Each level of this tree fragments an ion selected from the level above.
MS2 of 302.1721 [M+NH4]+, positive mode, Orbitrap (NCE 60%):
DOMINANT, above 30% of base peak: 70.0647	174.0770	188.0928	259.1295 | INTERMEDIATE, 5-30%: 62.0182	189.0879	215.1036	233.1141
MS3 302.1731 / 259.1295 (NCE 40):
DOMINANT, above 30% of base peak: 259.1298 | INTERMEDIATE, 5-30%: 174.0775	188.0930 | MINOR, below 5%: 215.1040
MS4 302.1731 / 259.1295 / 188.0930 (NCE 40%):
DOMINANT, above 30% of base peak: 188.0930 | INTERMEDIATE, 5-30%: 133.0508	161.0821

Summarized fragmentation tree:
C14H20N7O+, minus C2H5N gives C12H15N6O+
Q: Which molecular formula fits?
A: C14H16N6O
Q: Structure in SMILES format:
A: Cn1ncc2c(Nc3ccccc3)nc(NCCO)nc21
Q: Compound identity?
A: 2-((1-methyl-4-(phenylamino)-1H-pyrazolo(3,4-d)pyrimidin-6-yl)amino)ethanol
